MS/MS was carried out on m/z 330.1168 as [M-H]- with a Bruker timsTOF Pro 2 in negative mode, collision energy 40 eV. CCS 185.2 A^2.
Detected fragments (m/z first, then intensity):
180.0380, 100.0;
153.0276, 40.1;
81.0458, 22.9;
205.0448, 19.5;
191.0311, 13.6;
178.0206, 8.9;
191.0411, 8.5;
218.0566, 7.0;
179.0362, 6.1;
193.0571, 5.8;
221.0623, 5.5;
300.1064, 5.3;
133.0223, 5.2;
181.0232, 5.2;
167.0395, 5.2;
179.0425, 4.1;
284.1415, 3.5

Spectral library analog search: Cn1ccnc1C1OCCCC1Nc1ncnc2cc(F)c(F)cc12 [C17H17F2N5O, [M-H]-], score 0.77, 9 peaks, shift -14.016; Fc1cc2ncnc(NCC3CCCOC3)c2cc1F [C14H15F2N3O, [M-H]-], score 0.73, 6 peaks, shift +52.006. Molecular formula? C16H15F2N5O. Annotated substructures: benzene ring; imidazole; pyrimidine; aryl fluoride. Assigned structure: Cn1ccnc1C1OCCC1Nc1ncnc2cc(F)c(F)cc12.
